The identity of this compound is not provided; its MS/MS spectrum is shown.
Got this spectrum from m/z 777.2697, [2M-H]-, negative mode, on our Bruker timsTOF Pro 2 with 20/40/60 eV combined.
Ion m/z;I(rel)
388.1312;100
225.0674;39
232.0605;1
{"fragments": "388.1312 C22H18N3O4-, 225.0674 C13H9N2O2-", "formula": "C22H19N3O4", "smiles": "O=C(Nc1cccc2ncccc12)C1CC(=O)N(c2ccc3c(c2)OCCO3)C1"}
